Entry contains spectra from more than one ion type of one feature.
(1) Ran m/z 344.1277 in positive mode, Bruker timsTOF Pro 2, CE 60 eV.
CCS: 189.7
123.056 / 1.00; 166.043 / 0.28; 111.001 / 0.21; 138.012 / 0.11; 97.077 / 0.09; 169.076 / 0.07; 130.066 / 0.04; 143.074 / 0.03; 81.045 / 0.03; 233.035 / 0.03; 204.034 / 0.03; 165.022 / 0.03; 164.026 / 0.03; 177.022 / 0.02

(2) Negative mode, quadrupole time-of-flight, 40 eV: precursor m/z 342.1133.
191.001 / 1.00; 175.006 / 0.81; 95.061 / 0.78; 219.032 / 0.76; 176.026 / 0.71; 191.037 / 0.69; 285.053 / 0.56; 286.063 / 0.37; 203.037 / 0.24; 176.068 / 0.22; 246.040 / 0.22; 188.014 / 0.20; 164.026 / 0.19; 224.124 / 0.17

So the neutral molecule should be 343.1204 from 344.1277 as [M+H]+; 343.1206 from 342.1133 as [M-H]-.
{"formula": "C17H18ClN5O", "fragments": "from the [M-H]- precursor, 285.053 C14H10ClN4O-, 219.032 C11H8ClN2O-, 191.037 C10H8ClN2-, 175.006 C9H4ClN2-, 95.061 C5H7N2-", "smiles": "Cn1nc(C)cc1C(=O)Nc1cnn(-c2cccc(Cl)c2)c1CC"}
